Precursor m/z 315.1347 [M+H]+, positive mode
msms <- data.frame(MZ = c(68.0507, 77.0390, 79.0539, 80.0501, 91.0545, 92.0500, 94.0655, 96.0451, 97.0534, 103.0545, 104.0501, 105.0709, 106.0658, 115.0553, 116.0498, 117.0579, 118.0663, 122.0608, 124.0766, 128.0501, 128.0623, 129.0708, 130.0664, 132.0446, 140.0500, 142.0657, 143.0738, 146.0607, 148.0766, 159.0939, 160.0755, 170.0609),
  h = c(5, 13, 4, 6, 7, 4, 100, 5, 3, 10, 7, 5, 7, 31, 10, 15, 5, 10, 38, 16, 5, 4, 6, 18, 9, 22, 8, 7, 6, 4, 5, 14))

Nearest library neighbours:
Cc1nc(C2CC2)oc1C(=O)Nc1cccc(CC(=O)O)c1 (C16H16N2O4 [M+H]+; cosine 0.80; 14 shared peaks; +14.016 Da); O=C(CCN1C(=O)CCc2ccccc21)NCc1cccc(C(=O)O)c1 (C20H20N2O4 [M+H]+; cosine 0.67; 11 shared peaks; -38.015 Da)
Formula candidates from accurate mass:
C9H20ClFN6O3 (+1.5 ppm), C17H18N2O4 (+2.4 ppm), C9H22N4O6S (+4.5 ppm); 49 CHNOPSFCl formulas within 10 ppm
Which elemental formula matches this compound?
C17H18N2O4
Fragmentation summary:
132.0446 C8H6NO+, 128.0501 C9H6N+, 124.0766 C7H10NO+, 117.0579 C8H7N+, 116.0498 C8H6N+, 115.0553 C9H7+, 94.0655 C6H8N+, 77.0390 C6H5+
Inferred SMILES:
n1c(C2CC2)oc(C(=O)Nc2cccc(CCC(=O)O)c2)c1C
Instrument:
Bruker timsTOF Pro 2
CE:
60 eV
